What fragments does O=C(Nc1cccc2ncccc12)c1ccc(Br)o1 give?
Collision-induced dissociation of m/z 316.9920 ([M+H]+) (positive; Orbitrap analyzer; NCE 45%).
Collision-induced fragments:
mass/charge	316.993	237.066	209.071	208.063	185.071	181.076	172.923	171.055	146.060	144.068
Relative	0.12	0.29	1.00	0.03	0.07	0.11	0.07	0.28	0.28	0.11
